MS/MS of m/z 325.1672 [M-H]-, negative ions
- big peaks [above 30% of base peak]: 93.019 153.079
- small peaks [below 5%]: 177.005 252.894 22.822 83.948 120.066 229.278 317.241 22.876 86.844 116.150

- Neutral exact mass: 326.1743
- Possible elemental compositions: C18H22N4O2 (+0.6 ppm), C16H27N2O3P (-4.5 ppm), C17H26O6 (+4.7 ppm); 32 CHNOPSFCl formulas within 10 ppm
- So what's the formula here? C18H22N4O2
- What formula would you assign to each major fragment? 153.079 C6H9N4O-; 93.019 C3HN4-
- Candidate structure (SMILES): O=C(CC1CC1Cc1ccccc1)N1CCOCC1c1nc[nH]n1
- Instrument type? Bruker timsTOF Pro 2
- Energy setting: 60 eV
- Collision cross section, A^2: 187.5
